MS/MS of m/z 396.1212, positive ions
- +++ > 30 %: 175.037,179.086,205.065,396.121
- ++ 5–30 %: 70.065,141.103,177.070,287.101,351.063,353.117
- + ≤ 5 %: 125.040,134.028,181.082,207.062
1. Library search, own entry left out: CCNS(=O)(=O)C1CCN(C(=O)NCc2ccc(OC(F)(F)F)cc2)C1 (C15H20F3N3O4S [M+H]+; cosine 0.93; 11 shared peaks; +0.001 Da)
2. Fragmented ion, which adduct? [M+H]+
3. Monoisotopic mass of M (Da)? 395.1127
4. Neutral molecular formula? C15H20F3N3O4S
5. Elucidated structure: FC(F)Oc1ccc(CNC(=O)N2CCC(S(=O)(=O)NCC)C2)cc1F
6. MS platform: Bruker timsTOF Pro 2
7. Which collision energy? 20 eV
8. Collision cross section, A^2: 187.2
